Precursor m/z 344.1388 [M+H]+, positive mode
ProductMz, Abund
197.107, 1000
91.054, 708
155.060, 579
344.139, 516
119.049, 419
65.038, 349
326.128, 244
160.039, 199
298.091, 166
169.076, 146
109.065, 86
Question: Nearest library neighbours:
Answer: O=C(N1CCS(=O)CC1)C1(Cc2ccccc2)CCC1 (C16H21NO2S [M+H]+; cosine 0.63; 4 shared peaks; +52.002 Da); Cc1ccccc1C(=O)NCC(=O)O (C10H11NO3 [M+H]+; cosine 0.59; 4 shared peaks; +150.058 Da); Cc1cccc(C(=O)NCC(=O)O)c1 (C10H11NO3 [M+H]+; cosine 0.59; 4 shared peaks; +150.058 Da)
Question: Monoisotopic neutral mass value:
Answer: 343.1321
Question: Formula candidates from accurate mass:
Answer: C14H27Cl2NO4 (-0.6 ppm), C13H27ClFN3S2 (-1.1 ppm), C12H23ClFN3O5 (+1.4 ppm), C21H17N3O2 (-1.6 ppm), C10H22FN5O5S (-3.0 ppm); 30 CHNOPSFCl formulas within 5 ppm
Question: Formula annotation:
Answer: C21H17N3O2
Question: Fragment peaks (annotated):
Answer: 326.128 C21H16N3O+, 197.107 C13H13N2+, 169.076 C11H9N2+, 160.039 C9H6NO2+, 155.060 C10H7N2+, 91.054 C7H7+
Question: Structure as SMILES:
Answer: C(CCc1c[nH]c2ccc(C#N)cc12)CN1C(=O)c2ccccc2C1=O
Question: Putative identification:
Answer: 3-(4-(1,3-dioxoisoindolin-2-yl)butyl)-1H-indole-5-carbonitrile
Question: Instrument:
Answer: Orbitrap ID-X, MSn scans merged into one pseudo-MS2
Question: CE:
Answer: merged NCE 20/30/40/60
